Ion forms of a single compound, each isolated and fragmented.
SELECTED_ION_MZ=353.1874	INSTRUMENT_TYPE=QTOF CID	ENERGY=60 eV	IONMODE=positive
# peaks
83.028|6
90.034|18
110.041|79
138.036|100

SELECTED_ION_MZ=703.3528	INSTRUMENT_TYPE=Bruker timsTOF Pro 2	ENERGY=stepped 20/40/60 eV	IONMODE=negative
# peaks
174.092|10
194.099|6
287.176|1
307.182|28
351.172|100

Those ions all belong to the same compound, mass 352.1801 from 353.1874 as [M+H]+, 352.1800 from 703.3528 as [2M-H]-.
- Neutral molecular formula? C18H25FN2O4
- Assign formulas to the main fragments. from the [M+H]+ precursor, 138.036 C7H5FNO+, 110.041 C6H5FN+, 90.034 C6H4N+
- SMILES: Fc1cc(C(=O)NC(CC(C)C)C(=O)O)ccc1NC(=O)CC(C)C
- Name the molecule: (2R)-2-{[3-fluoro-4-(3-methylbutanamido)phenyl]formamido}-4-methylpentanoic acid
